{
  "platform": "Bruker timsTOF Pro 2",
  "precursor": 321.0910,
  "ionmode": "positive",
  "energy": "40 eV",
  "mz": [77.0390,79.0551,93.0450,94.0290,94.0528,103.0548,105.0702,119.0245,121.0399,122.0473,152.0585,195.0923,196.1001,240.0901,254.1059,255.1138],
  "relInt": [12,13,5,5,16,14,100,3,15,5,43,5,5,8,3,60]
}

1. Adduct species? [M+H]+
2. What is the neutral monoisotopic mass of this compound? 320.0831
3. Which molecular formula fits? C15H16N2O4S
4. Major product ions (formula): 152.0585 C7H8N2O2+; 122.0473 C6H6N2O+; 121.0399 C6H5N2O+; 105.0702 C8H9+; 103.0548 C8H7+; 94.0528 C5H6N2+; 94.0290 C5H4NO+; 77.0390 C6H5+
5. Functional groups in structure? ester, methoxy, sulfonamide, benzene ring, pyridine
6. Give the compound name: methyl 2-(3,4-dimethylbenzenesulfonamido)pyridine-4-carboxylate
7. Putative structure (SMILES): COC(=O)c1ccnc(NS(=O)(=O)c2ccc(C)c(C)c2)c1
